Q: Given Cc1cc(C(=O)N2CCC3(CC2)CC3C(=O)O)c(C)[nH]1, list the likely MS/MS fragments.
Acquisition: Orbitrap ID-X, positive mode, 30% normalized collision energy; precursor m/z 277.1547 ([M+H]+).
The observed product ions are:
93.069=11
109.064=5
121.064=8
122.060=100
136.075=16
138.091=17
164.071=8
182.081=7
